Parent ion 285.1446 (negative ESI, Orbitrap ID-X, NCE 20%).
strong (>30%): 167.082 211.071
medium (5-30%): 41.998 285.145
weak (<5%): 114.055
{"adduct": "[M-H]-", "formula": "C13H22N2O5", "groups": "carboxylic acid, amide, carbamate, pyrrolidine", "smiles": "CC(NC(=O)OC(C)(C)C)C(=O)N1CCCC1C(=O)O", "name": "Boc-ala-pro-oh"}
